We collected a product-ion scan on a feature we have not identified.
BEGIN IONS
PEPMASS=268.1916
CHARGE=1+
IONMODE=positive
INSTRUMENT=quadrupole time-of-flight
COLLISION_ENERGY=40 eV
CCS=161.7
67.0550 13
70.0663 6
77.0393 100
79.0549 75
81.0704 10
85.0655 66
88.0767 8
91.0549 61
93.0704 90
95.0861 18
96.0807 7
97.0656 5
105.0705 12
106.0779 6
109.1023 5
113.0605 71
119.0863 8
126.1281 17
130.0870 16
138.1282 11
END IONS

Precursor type [M+H]+; M(neutral) = 268.1916 - 1.0073 = 267.1843 Da.
Candidate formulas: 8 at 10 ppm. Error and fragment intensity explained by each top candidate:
C15H25NO3 +3.3 ppm, 100%
C13H22FN5 -6.0 ppm, 73%
C8H22FN7O2 +9.1 ppm, 21%
A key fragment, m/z 113.0605, matches C6H9O2+ derived from C15H25NO3 and has no counterpart in C13H22FN5.
Result: C15H25NO3 explains the most MS/MS signal at +3.3 ppm, RDBE 4.
Consistent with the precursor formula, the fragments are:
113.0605 C6H9O2+, loss of C9H17NO
95.0861 C7H11+, loss of C8H15NO3
93.0704 C7H9+, loss of C8H17NO3
91.0549 C7H7+, loss of C8H19NO3
85.0655 C5H9O+, loss of C10H17NO2
79.0549 C6H7+, loss of C9H19NO3
77.0393 C6H5+, loss of C9H21NO3
The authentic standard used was N-(1,2-dicyclopropyl-3-hydroxypropyl)oxane-3-carboxamide, C15H25NO3, SMILES O=C(NC(C1CC1)C(CO)C1CC1)C1CCCOC1.
